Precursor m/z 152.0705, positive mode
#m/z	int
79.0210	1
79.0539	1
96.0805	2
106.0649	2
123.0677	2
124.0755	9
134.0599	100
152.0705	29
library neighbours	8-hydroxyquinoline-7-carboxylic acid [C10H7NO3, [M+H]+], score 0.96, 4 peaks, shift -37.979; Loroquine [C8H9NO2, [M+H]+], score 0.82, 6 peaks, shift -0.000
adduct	[M+H-H2O]+
formula	C8H11NO3
precursor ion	C8H10NO2+
fragments	134.0599 C8H8NO+, 124.0755 C7H10NO+
class	Organoheterocyclic compounds > Pyridines and derivatives > Pyridoxines
smiles	Cc1ncc(CO)c(CO)c1O
name	pyridoxine
instrument	Orbitrap ID-X
collision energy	NCE 20%
